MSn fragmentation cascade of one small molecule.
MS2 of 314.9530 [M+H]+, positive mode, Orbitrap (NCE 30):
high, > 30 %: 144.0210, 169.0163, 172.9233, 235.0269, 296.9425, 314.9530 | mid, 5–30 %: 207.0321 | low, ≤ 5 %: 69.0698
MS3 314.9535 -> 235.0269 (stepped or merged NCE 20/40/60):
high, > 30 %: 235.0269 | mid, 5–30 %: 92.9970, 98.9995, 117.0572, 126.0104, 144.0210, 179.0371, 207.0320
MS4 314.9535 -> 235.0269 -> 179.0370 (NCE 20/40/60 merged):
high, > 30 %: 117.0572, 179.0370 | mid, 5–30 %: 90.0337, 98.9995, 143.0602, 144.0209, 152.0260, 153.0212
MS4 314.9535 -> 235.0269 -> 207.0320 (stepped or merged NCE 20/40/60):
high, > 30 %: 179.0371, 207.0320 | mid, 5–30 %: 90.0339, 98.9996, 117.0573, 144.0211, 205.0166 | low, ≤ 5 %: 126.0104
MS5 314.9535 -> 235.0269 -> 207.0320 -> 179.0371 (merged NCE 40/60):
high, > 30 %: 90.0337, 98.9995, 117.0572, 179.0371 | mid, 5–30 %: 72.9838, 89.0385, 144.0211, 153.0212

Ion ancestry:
C11H9BrClN2O2+ -(BrH)-> C11H8ClN2O2+ -(C2O2)-> C9H8ClN2+
C11H9BrClN2O2+ -(BrH)-> C11H8ClN2O2+ -(CO)-> C10H8ClN2O+ -(CO)-> C9H8ClN2+
Q: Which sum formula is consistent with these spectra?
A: C11H8BrClN2O2
Q: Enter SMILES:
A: Cc1nc(NC(=O)c2ccc(Br)o2)ccc1Cl
